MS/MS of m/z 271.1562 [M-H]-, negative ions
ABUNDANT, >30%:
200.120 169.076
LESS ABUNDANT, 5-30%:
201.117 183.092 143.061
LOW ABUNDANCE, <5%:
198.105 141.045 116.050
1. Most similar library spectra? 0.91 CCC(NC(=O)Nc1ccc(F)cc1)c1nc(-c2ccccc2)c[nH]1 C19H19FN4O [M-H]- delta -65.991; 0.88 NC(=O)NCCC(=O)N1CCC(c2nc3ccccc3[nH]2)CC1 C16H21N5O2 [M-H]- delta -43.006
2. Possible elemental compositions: C15H20N4O (-0.9 ppm), C12H21FN4O2 (-5.1 ppm), C14H25ClN2O (-7.6 ppm); 12 CHNOPSFCl formulas within 10 ppm
3. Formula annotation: C15H20N4O
4. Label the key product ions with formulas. 200.120 C12H14N3-; 183.092 C12H11N2-; 169.076 C11H9N2-; 143.061 C9H7N2-
5. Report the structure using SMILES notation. CCC(NC(=O)NCC)c1nc(-c2ccccc2)c[nH]1
6. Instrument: Bruker timsTOF Pro 2
7. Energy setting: 40 eV
8. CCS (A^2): 193.9
